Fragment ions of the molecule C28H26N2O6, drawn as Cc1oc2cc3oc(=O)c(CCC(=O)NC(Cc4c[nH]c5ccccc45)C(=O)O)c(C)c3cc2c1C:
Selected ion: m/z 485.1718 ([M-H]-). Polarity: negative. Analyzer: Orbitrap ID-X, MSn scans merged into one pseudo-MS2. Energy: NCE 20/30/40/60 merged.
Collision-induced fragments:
66.035 : 17
74.024 : 40
110.024 : 37
116.050 : 72
124.040 : 36
142.066 : 22
159.092 : 27
203.081 : 100
253.097 : 39
266.057 : 11
281.080 : 11
485.169 : 19
